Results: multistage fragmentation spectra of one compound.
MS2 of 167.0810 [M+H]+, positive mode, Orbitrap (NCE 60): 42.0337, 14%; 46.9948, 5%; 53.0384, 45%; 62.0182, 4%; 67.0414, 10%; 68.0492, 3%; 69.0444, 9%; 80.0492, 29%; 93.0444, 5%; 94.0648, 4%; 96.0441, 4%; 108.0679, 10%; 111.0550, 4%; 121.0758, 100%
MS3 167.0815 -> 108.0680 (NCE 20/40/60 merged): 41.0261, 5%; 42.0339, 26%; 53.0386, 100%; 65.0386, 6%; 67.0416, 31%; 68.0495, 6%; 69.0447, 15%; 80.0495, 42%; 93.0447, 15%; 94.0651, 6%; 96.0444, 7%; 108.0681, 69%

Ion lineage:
C8H11N2O2+ -(C2H3O2)-> C6H8N2+
So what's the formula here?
C8H10N2O2
Compound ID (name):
3-(2-methylpyrimidin-4-yl)propanoic acid
Please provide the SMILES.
c1cnc(C)nc1CCC(=O)O
